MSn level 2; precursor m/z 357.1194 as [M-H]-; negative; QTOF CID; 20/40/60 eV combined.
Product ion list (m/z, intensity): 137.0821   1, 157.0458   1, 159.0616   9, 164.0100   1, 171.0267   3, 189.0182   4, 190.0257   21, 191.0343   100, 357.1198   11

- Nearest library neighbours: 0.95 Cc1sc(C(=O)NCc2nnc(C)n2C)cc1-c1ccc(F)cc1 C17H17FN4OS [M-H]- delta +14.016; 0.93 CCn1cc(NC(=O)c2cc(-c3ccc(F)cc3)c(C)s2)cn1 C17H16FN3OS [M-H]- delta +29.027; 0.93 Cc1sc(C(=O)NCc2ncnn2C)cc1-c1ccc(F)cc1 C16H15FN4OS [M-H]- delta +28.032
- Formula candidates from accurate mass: C18H19FN4OS (+0.9 ppm), C13H14F4N8 (-3.0 ppm), C12H21F3N4O3S (-5.5 ppm), C23H19ClN2 (+8.4 ppm), C22H21ClF2 (-9.2 ppm); 89 CHNOPSFCl formulas within 10 ppm
- Molecular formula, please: C18H19FN4OS
- Interpreted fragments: 191.0343 C11H8FS-, 190.0257 C11H7FS-, 189.0182 C11H6FS-
- Structure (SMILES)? c1(C)sc(C(=O)NCc2nn(CC)nc2C)cc1-c1ccc(F)cc1
- Identity: N-[(2-ethyl-5-methyl-2H-1,2,3-triazol-4-yl)methyl]-4-(4-fluorophenyl)-5-methylthiophene-2-carboxamide
